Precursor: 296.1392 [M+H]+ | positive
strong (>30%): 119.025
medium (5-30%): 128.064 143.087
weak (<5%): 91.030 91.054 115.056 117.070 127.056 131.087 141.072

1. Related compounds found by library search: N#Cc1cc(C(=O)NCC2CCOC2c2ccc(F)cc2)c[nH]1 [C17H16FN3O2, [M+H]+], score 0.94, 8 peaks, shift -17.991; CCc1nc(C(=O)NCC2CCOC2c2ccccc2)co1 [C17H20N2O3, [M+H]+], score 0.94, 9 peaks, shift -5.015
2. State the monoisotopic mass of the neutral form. 295.1321
3. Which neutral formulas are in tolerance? C17H17N3O2 (-0.5 ppm), C8H19FN7O2P (-0.9 ppm), C11H23Cl2N5 (-3.8 ppm), C10H14FN9O (+4.7 ppm); 24 CHNOPSFCl formulas within 10 ppm
4. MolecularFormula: C17H17N3O2
5. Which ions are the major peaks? 143.087 C11H11+; 128.064 C10H8+; 119.025 C6H3N2O+; 115.056 C9H7+; 91.030 C5H3N2+
6. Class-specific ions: 91.054 = benzyl/tropylium
7. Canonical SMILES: N#Cc1cc(C(=O)NCC2CCOC2c2ccccc2)c[nH]1
8. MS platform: Bruker timsTOF Pro 2
9. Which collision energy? 40 eV
10. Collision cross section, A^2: 175.5
